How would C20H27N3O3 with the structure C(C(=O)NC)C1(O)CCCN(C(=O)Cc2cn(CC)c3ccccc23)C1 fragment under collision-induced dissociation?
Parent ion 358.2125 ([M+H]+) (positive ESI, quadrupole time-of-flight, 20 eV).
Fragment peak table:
Major, > 30 %: 155.1188, 158.0973, 340.2027, 358.2132
Moderate, 5–30 %: 96.0812, 173.1293, 186.0921, 309.1598
Minor, ≤ 5 %: 82.0654
Ion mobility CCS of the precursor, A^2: 179.8
